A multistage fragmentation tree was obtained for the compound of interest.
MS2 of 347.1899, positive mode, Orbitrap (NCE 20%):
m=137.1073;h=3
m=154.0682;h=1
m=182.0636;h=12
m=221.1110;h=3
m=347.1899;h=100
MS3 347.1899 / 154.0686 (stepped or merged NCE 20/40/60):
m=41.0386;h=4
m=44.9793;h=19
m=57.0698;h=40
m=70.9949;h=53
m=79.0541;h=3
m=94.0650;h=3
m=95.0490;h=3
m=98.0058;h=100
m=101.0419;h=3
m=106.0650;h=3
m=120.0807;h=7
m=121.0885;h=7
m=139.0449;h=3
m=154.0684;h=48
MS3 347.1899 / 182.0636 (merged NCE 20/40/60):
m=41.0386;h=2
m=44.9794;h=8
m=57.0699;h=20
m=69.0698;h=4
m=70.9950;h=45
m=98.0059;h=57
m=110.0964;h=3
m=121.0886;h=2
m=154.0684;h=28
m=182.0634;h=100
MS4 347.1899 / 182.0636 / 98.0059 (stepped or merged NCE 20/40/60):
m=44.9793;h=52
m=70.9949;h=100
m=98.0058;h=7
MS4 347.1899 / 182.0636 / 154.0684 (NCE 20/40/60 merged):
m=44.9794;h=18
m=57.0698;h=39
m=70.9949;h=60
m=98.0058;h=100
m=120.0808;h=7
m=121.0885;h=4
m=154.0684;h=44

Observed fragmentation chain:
C18H27N4OS+, minus C10H15N3O gives C8H12NS+
C18H27N4OS+, minus C9H15N3 gives C9H12NOS+, minus C5H8O gives C4H4NS+
C18H27N4OS+, minus C9H15N3 gives C9H12NOS+, minus CO gives C8H12NS+
Adduct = [M+H]+
Formula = C18H26N4OS
Smiles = Cc1nc(C(C)(C)C)sc1C(=O)N(C)Cc1cnc(C(C)C)nc1
